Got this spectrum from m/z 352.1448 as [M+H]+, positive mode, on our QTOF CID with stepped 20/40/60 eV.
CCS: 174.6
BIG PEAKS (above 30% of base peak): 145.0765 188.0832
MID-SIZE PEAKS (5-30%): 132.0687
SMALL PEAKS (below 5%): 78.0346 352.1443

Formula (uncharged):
C15H21N5O3S
Known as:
N-(2-{imidazo[1,2-a]pyridin-2-yl}ethyl)-3-methanesulfonamidopyrrolidine-1-carboxamide
Tentative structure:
CS(=O)(=O)NC1CCN(C(=O)NCCc2cn3ccccc3n2)C1
